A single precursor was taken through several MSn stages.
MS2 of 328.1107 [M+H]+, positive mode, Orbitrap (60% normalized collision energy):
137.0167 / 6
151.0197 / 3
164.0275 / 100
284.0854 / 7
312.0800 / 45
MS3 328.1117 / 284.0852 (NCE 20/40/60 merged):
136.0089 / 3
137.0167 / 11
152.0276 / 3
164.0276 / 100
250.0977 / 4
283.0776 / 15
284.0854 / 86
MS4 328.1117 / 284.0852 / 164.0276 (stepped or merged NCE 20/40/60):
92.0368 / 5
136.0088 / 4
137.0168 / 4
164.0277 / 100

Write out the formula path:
C17H18N3O2S+, minus C2H4O gives C15H14N3OS+, minus C8H8O gives C7H6N3S+
What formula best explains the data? C17H17N3O2S. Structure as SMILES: COc1cc2c(cc1OC)CN(c1nc3cnccc3s1)CC2. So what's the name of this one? 6,7-dimethoxy-2-{[1,3]thiazolo[4,5-c]pyridin-2-yl}-1,2,3,4-tetrahydroisoquinoline.
